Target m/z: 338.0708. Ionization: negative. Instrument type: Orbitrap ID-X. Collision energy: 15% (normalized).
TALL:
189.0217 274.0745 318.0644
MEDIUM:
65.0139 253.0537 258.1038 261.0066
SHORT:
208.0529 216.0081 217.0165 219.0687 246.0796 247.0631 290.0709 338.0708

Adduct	[M-H]-
Formula	C15H15ClFN3O3
Smiles	CCCN(Cc1c(F)cccc1Cl)C(=O)c1cc(C(=O)O)[nH]n1
